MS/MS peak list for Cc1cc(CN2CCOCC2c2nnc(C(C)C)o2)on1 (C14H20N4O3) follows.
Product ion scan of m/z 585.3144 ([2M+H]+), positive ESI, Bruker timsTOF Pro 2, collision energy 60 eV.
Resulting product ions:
[
• 68.049 = 3 (C4H6N+)
• 96.045 = 28 (C5H6NO+)
• 98.059 = 3 (C5H8NO+)
• 112.077 = 5
• 126.056 = 3
• 153.099 = 2
• 181.097 = 100 (C9H13N2O2+)
]
Ion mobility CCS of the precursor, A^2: 234.4
